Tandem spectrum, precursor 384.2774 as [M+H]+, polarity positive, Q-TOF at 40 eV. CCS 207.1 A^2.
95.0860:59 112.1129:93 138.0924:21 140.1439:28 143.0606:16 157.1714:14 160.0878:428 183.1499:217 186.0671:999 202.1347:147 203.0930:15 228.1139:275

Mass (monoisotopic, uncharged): 383.2685
Possible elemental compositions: C20H38N3O2P (-0.1 ppm), C22H33N5O (+4.2 ppm), C19H37N5OS (-4.6 ppm), C14H32F3N9 (-8.2 ppm), C16H38ClN5O3 (+9.9 ppm); 19 CHNOPSFCl formulas within 10 ppm
Top-ranked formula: C22H33N5O
Connectivity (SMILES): CC(C)n1nc(-c2ccccc2)cc1NC(=O)NC1CCC(CN(C)C)CC1
